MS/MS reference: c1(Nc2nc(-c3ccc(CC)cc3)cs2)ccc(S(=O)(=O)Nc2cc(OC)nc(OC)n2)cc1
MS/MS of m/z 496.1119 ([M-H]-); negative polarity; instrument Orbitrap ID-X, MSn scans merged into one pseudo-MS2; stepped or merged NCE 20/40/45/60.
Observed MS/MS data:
496.1123 27 C23H22N5O4S2-
279.0961 84 C17H15N2S-
122.0358 57 C5H4N3O-
117.0458 100
107.0125 35
92.0253 22 C4H2N3-
65.9984 42
65.0144 47
